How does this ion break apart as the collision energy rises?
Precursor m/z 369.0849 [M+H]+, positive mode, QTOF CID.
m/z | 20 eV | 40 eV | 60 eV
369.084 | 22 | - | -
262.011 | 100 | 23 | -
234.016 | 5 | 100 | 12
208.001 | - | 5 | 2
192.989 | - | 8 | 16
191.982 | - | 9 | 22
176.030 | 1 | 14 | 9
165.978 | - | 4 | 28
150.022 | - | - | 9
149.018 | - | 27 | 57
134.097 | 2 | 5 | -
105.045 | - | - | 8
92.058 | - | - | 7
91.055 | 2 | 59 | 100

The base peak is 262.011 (C11H8N3OS2+) when the collision energy is low and 91.055 (C7H7+) when it is high.
fragments: 262.011 C11H8N3OS2+, 234.016 C10H8N3S2+, 91.055 C7H7+
formula: C18H16N4OS2
smiles: CC(Sc1nnc2sc3ccccc3n12)C(=O)NCc1ccccc1
name: N-benzyl-2-{7-thia-2,4,5-triazatricyclo[6.4.0.0,2,6]dodeca-1(12),3,5,8,10-pentaen-3-ylsulfanyl}propanamide
